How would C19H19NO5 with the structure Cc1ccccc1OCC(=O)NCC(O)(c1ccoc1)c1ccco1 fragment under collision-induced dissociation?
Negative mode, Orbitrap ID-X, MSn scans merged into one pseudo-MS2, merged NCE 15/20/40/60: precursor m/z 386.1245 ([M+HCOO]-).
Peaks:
- (340.1164) 100
- (107.0503) 94 C7H7O-
- (44.9978) 86
- (272.0922) 40 C15H14NO4-
- (75.0084) 34
- (164.0710) 32 C9H10NO2-
- (106.0661) 25 C7H8N-
- (164.0353) 19 C8H6NO3-
- (122.0247) 17 C6H4NO2-
